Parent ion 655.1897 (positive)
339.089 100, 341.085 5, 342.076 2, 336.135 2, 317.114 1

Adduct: [2M+Na]+
Formula: C15H16N4O2S
Precursor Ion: C30H32N8NaO4S2+
Instrument: Bruker timsTOF Pro 2
Collision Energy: 20 eV
Ccs: 246.0
